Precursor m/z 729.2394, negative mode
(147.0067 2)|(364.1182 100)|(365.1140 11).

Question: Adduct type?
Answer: [2M-H]-
Question: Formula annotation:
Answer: C19H18F3NO3
Question: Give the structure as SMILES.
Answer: C12CC3C4CC5C(C41)C2C(O)(CNC(=O)c1cc(F)c(F)c(O)c1F)C35
Question: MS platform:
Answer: Bruker timsTOF Pro 2
Question: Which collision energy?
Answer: 60 eV
Question: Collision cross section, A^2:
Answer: 243.3
